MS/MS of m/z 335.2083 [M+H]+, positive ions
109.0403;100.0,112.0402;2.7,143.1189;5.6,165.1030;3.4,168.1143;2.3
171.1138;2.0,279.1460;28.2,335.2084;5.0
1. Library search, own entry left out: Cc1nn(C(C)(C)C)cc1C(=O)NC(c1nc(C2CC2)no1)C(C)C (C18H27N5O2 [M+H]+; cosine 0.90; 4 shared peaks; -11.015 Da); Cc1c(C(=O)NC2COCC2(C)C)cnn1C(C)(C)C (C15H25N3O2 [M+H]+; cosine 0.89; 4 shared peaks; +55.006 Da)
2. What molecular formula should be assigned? C17H26N4O3
3. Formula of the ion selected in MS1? C17H27N4O3+
4. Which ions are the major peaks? 279.1460 C13H19N4O3+, 143.1189 C7H15N2O+, 109.0403 C5H5N2O+
5. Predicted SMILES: CCCN(C(=O)c1cn(C(C)(C)C)nc1C)C1CC(=O)N(C)C1=O
6. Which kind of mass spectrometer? Bruker timsTOF Pro 2
7. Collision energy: stepped 20/40/60 eV
8. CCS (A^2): 187.0
